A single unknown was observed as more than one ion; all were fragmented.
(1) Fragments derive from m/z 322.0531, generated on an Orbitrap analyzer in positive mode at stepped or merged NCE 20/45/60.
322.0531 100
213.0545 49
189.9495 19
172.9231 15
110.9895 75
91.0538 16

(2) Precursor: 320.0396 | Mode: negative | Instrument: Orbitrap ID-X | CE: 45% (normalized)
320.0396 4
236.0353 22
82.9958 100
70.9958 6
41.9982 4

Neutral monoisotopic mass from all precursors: 321.0458 from 322.0531 as [M+H]+, 321.0469 from 320.0396 as [M-H]-.
{"formula": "C18H11NO3S", "fragments": "from the [M-H]- precursor, 236.0353 C14H6NO3-; 82.9958 C4H3S-; 41.9982 CNO-", "smiles": "O=C(Nc1ccc2c(=O)c3ccccc3oc2c1)c1cccs1"}
